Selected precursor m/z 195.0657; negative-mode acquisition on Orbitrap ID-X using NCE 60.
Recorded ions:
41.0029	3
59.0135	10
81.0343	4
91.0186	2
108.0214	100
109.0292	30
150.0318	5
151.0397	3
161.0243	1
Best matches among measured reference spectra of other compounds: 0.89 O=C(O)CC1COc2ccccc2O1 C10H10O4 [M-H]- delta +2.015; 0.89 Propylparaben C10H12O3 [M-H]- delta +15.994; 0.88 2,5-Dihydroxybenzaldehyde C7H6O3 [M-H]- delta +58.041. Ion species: [M-H]-. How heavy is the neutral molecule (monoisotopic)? 196.0736. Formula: C10H12O4. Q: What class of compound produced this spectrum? Organooxygen compounds / Carbonyl compounds. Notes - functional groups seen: ketone, phenol, alcohol, benzene ring. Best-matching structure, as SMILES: C(C(=O)c1cc(O)ccc1O)C(C)O.
